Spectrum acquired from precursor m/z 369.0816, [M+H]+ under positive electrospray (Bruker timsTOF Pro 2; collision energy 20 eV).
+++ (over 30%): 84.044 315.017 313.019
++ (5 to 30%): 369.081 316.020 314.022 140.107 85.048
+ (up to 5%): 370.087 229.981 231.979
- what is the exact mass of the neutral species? 368.0736
- Composition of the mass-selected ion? C16H22BrN2O3+
- What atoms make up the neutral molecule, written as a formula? C16H21BrN2O3
- how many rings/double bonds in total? 7
- Groups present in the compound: amide; lactam; benzene ring; aryl bromide
- Candidate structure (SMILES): CC(C)(C)N1CC(NC(=O)COc2ccc(Br)cc2)CC1=O
